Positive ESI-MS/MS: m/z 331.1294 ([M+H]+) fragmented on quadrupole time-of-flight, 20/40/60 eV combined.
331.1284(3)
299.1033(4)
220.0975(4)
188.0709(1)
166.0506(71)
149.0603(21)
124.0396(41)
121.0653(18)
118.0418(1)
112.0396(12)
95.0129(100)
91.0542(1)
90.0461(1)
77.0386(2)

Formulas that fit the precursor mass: C17H18N2O5 (+1.7 ppm), C10H15F5N6O (-1.9 ppm), C12H18F4N2O4 (+5.6 ppm), C12H27ClN2O2S2 (+5.7 ppm), C11H27N2O3PS2 (+6.2 ppm); 64 CHNOPSFCl formulas within 10 ppm. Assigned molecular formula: C17H18N2O5. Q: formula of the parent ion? C17H19N2O5+. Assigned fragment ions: 299.1033 C16H15N2O4+, 220.0975 C12H14NO3+, 166.0506 C8H8NO3+, 149.0603 C9H9O2+, 124.0396 C6H6NO2+, 121.0653 C8H9O+, 112.0396 C5H6NO2+, 95.0129 C5H3O2+. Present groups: ester; amide; methoxy; benzene ring; furan. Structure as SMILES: COC(=O)c1ccc(CNC(=O)CCNC(=O)c2ccco2)cc1.
